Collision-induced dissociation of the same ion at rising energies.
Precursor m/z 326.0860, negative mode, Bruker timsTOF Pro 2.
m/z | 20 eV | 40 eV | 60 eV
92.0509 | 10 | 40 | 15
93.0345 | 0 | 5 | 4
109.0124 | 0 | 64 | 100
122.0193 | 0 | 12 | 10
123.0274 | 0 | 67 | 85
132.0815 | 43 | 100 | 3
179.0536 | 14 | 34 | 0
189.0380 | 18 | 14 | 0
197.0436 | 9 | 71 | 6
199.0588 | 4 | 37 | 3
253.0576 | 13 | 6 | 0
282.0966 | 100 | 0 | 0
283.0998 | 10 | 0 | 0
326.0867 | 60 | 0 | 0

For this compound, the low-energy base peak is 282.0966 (C17H16NOS-) and the high-energy base peak is 109.0124 (C6H5S-).
adduct: [M-H]-
formula: C18H17NO3S
smiles: Cc1ccc(C(=O)N2CC(C(=O)O)C2)c(Sc2ccccc2)c1
name: 1-[4-methyl-2-(phenylsulfanyl)benzoyl]azetidine-3-carboxylic acid
